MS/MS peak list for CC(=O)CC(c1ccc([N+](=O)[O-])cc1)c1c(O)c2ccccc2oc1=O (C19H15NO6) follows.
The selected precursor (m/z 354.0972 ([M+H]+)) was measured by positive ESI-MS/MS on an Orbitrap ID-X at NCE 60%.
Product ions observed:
* 43.018 -> 0.10 <C2H3O+>,
* 91.054 -> 0.12 <C7H7+>,
* 95.049 -> 0.17,
* 121.028 -> 1.00 <C7H5O2+>,
* 154.078 -> 0.14,
* 163.039 -> 0.93 <C9H7O3+>,
* 221.060 -> 0.23 <C15H9O2+>,
* 249.054 -> 0.64 <C16H9O3+>
